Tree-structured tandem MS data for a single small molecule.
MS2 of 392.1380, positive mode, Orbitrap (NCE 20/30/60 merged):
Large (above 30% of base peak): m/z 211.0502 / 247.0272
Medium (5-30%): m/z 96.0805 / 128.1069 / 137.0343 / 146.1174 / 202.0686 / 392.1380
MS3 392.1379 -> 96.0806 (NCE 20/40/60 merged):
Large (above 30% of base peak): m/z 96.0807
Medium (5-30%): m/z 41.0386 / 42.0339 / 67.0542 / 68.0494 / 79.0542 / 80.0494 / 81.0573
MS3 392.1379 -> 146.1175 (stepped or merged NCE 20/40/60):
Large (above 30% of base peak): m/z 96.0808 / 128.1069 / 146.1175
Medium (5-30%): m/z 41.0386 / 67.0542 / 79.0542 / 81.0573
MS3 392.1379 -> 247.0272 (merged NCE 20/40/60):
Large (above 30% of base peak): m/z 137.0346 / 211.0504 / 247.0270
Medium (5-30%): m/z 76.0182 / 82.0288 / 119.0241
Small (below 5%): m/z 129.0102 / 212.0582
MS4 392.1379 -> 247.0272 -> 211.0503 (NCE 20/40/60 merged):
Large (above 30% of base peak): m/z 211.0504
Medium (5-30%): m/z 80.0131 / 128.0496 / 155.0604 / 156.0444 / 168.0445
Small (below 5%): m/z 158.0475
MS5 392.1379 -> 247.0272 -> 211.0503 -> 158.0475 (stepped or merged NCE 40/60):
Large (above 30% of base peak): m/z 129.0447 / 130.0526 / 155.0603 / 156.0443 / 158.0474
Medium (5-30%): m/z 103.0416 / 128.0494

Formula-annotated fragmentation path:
C19H23ClN3O4+ -(C13H13ClN2O4)-> C6H10N+
C19H23ClN3O4+ -(C12H7ClN2O2)-> C7H16NO2+
C19H23ClN3O4+ -(C7H15NO2)-> C12H8ClN2O2+ -(ClH)-> C12H7N2O2+ -(C3HO)-> C9H6N2O+
ADDUCT	[M+H]+
FORMULA	C19H22ClN3O4
SMILES	COCC1(O)CCN(C(=O)Nc2ccnc(Oc3ccccc3Cl)c2)CC1
